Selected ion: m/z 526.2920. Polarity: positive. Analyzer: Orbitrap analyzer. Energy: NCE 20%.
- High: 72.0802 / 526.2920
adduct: [M+H]+
formula: C30H35N7O2
fragments: 72.0802 C4H10N+
smiles: C=CC(=O)Nc1cc(Nc2nccc(-c3cn(C4CC4)c4ccccc34)n2)c(OC)cc1N(C)CCN(C)C
name: Almonertinib
